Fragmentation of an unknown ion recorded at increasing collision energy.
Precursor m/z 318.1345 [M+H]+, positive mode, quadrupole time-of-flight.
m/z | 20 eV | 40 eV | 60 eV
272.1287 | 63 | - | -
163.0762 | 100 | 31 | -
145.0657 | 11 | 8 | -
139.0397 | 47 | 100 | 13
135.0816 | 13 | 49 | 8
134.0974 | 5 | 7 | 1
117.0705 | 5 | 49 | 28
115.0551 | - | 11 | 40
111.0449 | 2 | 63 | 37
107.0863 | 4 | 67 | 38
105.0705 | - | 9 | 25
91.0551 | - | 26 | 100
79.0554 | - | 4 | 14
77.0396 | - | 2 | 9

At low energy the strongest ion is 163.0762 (C10H11O2+), but at high energy 91.0551 (C7H7+) outgrows it.
{"formula": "C17H19NO5", "smiles": "COCc1ccc(C(=O)NC(C(=O)O)c2cccc(C)c2C)o1"}
